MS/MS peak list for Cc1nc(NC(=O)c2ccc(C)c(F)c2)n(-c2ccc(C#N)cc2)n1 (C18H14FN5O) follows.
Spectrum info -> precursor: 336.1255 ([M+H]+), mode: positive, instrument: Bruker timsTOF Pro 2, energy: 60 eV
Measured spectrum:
109.045 / 100% <C7H6F+>
83.029 / 24%
137.040 / 20% <C8H6FO+>
89.039 / 3% <C7H5+>
